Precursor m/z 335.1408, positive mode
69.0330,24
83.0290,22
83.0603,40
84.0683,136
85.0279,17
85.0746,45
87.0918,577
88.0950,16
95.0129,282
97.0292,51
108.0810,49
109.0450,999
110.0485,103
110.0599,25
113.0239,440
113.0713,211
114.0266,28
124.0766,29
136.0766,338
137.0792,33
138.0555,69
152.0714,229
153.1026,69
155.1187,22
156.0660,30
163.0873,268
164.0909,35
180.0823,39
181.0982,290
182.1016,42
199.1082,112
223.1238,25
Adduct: [M+H]+
Neutral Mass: 334.1329
Formula: C17H19FN2O4
Fragments: 199.1082 C9H15N2O3+, 153.1026 C8H13N2O+, 138.0555 C7H8NO2+, 113.0713 C5H9N2O+, 109.0450 C7H6F+, 95.0129 C5H3O2+, 87.0918 C4H11N2+, 84.0683 C4H8N2+
Smiles: C1CN(C(=O)C2(C(=O)O)CC2)CCN1C(=O)Cc1ccccc1F
Instrument: Bruker timsTOF Pro 2
Collision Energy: 40 eV
Ccs: 174.8
